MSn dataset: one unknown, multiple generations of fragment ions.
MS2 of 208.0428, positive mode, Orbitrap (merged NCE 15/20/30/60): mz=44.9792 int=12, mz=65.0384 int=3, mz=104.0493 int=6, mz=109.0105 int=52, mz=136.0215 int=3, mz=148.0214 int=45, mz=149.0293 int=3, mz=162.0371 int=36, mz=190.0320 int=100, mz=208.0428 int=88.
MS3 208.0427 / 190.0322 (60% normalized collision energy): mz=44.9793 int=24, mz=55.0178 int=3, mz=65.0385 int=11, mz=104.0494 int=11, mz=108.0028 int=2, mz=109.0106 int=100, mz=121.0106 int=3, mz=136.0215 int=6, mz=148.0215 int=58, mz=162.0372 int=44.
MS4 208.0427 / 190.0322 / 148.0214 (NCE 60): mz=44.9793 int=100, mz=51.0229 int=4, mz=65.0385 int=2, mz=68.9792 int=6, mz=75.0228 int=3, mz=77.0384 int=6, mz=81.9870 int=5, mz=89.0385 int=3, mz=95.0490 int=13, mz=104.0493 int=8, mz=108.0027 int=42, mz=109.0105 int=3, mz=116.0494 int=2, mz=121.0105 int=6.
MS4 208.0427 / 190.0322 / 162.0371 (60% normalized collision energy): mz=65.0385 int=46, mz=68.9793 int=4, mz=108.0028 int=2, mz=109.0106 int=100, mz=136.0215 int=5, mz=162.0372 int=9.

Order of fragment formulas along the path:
C10H10NO2S+, minus H2O gives C10H8NOS+, minus C2H2O gives C8H6NS+
C10H10NO2S+, minus H2O gives C10H8NOS+, minus CO gives C9H8NS+
Q: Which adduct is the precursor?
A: [M+H]+
Q: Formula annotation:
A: C10H9NO2S
Q: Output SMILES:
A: O=C(O)CCc1nc2ccccc2s1
